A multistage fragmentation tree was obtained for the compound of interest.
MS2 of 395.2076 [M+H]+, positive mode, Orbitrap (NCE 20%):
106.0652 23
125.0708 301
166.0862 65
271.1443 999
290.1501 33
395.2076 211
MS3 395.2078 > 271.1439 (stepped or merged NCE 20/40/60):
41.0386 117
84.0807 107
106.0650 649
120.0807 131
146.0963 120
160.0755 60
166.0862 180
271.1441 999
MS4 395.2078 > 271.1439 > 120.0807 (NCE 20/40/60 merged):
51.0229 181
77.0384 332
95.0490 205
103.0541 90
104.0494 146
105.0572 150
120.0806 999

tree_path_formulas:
C22H27N4O3+ -(C6H8N2O)-> C16H19N2O2+ -(C8H9NO2)-> C8H10N+
Question: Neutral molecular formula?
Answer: C22H26N4O3
Question: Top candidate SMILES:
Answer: CCc1cnc(OC2CCN(C(=O)C3CC(=O)N(c4ccccc4)C3)CC2)nc1
